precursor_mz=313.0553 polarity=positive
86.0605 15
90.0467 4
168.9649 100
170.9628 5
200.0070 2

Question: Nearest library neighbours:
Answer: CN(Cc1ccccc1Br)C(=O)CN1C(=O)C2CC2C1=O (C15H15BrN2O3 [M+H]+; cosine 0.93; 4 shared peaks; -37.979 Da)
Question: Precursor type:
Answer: [M+H]+
Question: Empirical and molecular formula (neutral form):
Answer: C13H17BrN2O2
Question: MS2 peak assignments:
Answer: 168.9649 C7H6Br+, 90.0467 C7H6+, 86.0605 C4H8NO+
Question: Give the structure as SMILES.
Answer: CN(Cc1ccccc1Br)C(=O)C1CNCCO1
Question: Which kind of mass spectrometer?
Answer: Bruker timsTOF Pro 2
Question: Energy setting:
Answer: 40 eV
Question: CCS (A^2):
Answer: 162.6
